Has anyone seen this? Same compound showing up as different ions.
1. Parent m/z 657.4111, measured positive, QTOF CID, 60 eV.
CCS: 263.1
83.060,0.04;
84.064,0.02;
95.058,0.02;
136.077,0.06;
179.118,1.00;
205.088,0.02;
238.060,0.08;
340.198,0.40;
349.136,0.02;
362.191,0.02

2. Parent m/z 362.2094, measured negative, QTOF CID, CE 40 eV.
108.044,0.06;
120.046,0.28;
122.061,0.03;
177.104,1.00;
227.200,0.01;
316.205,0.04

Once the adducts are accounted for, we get 317.2109 from 657.4111 as [2M+Na]+, 317.2112 from 362.2094 as [M+HCOO]-.
{"formula": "C18H27N3O2", "fragments": "from the [M+HCOO]- precursor, 316.205 C18H26N3O2-; 177.104 C10H13N2O-; 120.046 C7H6NO-; 108.044 C6H6NO-", "smiles": "C1CN(c2cccc(O)c2)CCN1C(=O)NC1CCCC1(C)C"}
